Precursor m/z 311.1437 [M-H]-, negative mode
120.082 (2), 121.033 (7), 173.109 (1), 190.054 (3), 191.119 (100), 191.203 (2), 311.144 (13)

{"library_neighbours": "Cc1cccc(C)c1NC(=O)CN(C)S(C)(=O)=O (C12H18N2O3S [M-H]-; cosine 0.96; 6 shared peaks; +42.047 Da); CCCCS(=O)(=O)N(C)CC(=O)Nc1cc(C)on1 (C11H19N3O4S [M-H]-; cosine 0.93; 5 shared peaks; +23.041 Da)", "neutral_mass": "312.1508", "formula": "C15H24N2O3S", "smiles": "CCCCS(=O)(=O)N(C)CC(=O)Nc1c(C)cccc1C", "instrument": "Bruker timsTOF Pro 2", "collision_energy": "20 eV", "ccs": "172.6"}
